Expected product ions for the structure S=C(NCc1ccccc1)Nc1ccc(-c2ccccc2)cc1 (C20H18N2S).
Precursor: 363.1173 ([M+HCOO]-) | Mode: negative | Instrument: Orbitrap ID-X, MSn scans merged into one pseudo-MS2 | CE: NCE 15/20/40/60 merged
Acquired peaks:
mass_to_charge: [317.111, 168.081, 130.983, 148.023]
I: [100, 79, 10, 7]
ion: ["C20H17N2S-", "C12H10N-", "C7HNS-", "C8H6NS-"]
